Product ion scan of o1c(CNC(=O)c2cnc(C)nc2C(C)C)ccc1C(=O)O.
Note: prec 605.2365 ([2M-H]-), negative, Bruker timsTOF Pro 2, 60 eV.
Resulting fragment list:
96.0445 11
135.0926 36
178.0987 100
214.0616 22
214.1346 8
230.1293 11
258.1246 39
CCS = 251.0
